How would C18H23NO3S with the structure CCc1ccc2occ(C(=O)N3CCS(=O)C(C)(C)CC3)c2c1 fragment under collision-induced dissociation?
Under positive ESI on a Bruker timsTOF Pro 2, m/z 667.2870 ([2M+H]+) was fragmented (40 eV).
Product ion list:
334.148:100
266.086:45
88.021:19
173.061:13
144.084:8
258.149:3
278.086:3
